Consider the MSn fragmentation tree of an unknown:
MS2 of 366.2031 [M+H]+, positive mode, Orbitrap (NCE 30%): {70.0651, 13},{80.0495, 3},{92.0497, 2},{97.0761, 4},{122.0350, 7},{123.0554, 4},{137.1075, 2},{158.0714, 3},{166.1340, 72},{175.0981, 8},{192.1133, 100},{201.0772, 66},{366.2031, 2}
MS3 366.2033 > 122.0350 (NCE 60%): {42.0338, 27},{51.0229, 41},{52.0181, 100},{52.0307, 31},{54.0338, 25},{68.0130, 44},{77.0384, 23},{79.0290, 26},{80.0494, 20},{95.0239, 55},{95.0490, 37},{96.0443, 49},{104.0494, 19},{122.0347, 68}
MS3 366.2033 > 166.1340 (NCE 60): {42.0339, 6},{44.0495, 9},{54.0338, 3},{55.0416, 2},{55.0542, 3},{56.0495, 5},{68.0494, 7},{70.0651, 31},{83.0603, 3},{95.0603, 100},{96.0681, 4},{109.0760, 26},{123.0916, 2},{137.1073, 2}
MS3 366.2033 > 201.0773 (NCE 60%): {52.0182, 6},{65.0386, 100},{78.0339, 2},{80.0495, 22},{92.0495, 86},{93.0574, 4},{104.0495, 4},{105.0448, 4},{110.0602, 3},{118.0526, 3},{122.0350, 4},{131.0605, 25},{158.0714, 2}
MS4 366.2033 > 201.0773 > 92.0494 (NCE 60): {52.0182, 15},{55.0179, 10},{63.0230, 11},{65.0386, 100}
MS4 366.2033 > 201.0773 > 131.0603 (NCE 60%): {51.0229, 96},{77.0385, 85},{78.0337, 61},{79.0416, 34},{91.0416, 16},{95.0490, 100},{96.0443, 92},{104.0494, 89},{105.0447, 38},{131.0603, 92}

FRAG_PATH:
C19H24N7O+ -(C14H20N4)-> C5H4N3O+
C19H24N7O+ -(C10H8N4O)-> C9H16N3+
C19H24N7O+ -(C9H15N3)-> C10H9N4O+ -(C4H3N3O)-> C6H6N+
C19H24N7O+ -(C9H15N3)-> C10H9N4O+ -(C2H2N2O)-> C8H7N2+
1. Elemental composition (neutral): C19H23N7O
2. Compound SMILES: Cn1nccc1C1CCCN(C(=O)Nc2ccn(Cc3ccncc3)n2)C1
